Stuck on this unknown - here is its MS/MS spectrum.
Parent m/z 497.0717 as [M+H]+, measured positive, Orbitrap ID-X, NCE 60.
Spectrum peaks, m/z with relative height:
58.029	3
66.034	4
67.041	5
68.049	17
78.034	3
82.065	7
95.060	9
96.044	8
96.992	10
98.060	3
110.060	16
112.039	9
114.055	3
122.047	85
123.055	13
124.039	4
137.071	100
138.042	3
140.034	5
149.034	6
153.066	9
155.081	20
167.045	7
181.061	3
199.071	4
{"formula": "C15H18F2N6O7S2", "smiles": "COC1(NC(=O)CSC(F)F)C(=O)N2C(C(=O)O)=C(CSc3nnnn3CCO)COC21", "name": "Flomoxef"}
